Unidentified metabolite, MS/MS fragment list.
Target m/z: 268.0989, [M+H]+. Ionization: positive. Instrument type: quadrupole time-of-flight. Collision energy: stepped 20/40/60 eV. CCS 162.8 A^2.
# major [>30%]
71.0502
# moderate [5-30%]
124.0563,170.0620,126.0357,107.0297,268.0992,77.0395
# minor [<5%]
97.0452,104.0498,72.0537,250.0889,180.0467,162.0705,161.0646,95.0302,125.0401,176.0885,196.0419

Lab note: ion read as [M+H]+, so M = 268.0989 - 1.0073 = 267.0916 Da.
Candidates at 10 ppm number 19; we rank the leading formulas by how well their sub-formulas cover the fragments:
C13H14FNO4 +3.5 ppm, 33%
C7H15FN5O3P +7.4 ppm, 30%
C11H11F2N5O -5.8 ppm, 23%
C14H10FN5 -1.5 ppm, 17%
C13H15ClFN3 -8.3 ppm, 17%
Top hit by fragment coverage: C13H14FNO4 [+3.5 ppm, RDBE 7]
Reading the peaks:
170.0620 C8H9FNO2+, loss of C5H6O2
124.0563 C7H7FN+, loss of C6H8O4
107.0297 C7H4F+, loss of C6H11NO4
104.0498 C7H6N+, loss of C6H9FO4
97.0452 C6H6F+, loss of C7H9NO4
71.0502 C4H7O+, loss of C9H8FNO3
Assign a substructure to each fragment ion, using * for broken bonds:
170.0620 *Nc1ccc(CC(=O)O)c(F)c1
124.0563 *Cc1ccc(N*)cc1F
107.0297 *Cc1ccc(*)cc1F
97.0452 *c1ccc(*)c(F)c1
Output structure C1CCOC1C(=O)Nc1ccc(CC(=O)O)c(F)c1, formula C13H14FNO4.
